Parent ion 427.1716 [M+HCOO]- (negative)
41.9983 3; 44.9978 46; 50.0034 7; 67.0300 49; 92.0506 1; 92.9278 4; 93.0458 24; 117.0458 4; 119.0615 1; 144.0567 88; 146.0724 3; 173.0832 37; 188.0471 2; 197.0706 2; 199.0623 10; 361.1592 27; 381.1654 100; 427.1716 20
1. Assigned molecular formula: C17H21F3N6O
2. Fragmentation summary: 381.1654 C17H20F3N6O-, 361.1592 C17H19F2N6O-, 173.0832 C9H9N4-, 144.0567 C8H6N3-, 67.0300 C3H3N2-
3. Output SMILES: O=C(NCc1ccnc(-n2ccnc2)c1)NCC1CCN(CC(F)(F)F)C1
4. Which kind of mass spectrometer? Orbitrap ID-X, MSn scans merged into one pseudo-MS2
5. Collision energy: stepped or merged NCE 15/20/40/60
